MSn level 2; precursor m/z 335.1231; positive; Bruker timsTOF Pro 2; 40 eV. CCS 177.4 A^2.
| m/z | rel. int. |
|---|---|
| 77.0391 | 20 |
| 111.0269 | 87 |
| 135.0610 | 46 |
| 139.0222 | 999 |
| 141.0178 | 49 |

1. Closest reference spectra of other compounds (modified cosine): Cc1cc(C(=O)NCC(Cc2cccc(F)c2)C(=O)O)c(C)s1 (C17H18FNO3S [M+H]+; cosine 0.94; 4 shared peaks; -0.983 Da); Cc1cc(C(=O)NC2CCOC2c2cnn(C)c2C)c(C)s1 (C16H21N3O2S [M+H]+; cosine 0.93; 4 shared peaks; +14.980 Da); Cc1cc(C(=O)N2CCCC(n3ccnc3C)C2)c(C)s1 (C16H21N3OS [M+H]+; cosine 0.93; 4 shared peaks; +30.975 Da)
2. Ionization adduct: [M+H]+
3. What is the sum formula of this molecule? C17H19FN2O2S
4. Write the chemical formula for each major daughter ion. 135.0610 C9H8F+, 111.0269 C6H7S+
5. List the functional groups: amide; benzene ring; thiophene; aryl fluoride
6. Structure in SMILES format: Cc1cc(C(=O)NCC(Cc2ccc(F)cc2)C(N)=O)c(C)s1
